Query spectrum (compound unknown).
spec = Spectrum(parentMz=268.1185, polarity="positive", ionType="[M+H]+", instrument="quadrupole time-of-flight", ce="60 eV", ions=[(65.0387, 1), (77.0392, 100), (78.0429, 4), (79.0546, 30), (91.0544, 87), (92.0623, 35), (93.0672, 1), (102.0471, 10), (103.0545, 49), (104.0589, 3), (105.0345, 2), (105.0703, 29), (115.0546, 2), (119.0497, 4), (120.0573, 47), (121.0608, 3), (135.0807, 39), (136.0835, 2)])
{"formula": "C13H17NO5", "smiles": "COc1cc(CC(=O)NC(CO)C(=O)O)ccc1C"}
